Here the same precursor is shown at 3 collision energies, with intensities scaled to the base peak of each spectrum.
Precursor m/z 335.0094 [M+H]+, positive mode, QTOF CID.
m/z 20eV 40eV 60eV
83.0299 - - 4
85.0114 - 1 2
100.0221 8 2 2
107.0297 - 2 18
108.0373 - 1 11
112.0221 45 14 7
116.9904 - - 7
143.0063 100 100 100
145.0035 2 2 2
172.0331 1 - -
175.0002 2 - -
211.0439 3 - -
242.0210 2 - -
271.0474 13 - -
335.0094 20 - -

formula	C12H12ClFN2O2S2
smiles	Cc1cnc(CNS(=O)(=O)Cc2cc(Cl)ccc2F)s1
